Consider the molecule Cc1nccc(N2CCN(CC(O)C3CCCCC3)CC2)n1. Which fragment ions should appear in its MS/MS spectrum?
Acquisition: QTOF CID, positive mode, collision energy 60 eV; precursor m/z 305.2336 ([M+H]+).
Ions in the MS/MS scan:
mzs = { 93.0453,94.0530,95.0608,109.0747,122.0718,136.0873,150.1029,164.1188 };
intensities = { 134,393,720,671,606,1000,138,149 };
Collision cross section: 185.3
